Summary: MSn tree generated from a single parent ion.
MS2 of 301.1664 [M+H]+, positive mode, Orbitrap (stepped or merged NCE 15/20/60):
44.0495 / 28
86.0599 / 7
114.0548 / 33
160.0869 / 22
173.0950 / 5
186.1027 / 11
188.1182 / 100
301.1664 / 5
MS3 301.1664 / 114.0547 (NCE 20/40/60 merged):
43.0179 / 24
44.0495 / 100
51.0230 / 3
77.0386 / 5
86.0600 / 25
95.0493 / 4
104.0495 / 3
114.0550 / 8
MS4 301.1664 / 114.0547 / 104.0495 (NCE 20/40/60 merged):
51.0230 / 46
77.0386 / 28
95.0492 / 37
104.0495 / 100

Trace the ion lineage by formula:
C16H21N4O2+, minus C11H13N3 gives C5H8NO2+
Formula: C16H20N4O2
Smiles: c12ncn(C)c1ccc1c2CCCN1C(=O)CN(C)C(C)=O
